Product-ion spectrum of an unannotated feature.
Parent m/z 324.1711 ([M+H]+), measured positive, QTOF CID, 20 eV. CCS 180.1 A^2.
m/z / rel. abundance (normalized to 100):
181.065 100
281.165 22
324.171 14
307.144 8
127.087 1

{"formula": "C19H21N3O2", "smiles": "NC(=O)N1CCCN(C(=O)c2ccc(-c3ccccc3)cc2)CC1"}
